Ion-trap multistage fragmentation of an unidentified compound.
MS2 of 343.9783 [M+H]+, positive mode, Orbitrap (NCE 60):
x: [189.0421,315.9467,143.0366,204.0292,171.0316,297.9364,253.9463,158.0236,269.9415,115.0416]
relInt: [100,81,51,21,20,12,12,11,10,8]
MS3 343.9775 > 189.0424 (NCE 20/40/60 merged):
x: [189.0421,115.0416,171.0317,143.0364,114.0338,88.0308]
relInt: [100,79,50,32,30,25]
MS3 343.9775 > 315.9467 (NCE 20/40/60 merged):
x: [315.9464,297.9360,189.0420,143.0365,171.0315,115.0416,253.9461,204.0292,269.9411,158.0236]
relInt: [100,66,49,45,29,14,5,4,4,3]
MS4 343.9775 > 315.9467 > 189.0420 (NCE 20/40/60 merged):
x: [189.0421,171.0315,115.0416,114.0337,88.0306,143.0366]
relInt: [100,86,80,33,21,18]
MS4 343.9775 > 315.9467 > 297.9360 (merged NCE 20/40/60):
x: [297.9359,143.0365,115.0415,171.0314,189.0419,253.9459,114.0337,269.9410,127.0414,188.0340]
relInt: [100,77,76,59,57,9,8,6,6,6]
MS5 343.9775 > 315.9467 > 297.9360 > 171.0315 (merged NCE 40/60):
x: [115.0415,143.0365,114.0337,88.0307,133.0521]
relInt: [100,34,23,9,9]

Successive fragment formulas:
C12H11INO3+ -(C2H4I)-> C10H7NO3+
C12H11INO3+ -(C2H4)-> C10H7INO3+ -(I)-> C10H7NO3+
C12H11INO3+ -(C2H4)-> C10H7INO3+ -(H2O)-> C10H5INO2+ -(I)-> C10H5NO2+
What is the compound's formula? C12H10INO3. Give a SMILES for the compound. CCOC(=O)c1c[nH]c2c(I)cccc2c1=O.
